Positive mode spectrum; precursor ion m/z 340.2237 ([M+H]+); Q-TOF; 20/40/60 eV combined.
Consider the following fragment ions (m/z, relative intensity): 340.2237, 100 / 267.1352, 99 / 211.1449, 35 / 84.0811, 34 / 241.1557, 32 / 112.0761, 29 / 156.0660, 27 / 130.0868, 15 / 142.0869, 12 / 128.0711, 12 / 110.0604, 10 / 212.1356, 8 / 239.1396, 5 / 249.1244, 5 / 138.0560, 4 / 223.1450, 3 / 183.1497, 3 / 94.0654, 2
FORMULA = C17H29N3O4
SMILES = C1CCN(C(=O)NCC(C)C)CC1C(=O)N1CCC(C(=O)O)CC1
